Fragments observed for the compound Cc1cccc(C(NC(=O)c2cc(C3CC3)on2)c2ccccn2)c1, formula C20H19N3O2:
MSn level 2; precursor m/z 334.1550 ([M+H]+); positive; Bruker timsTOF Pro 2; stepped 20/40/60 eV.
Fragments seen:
182.097 100 C13H12N+
167.074 71 C12H9N+
181.089 6 C13H11N+
180.081 3 C13H10N+
334.155 3 C20H20N3O2+
Collision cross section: 187.6
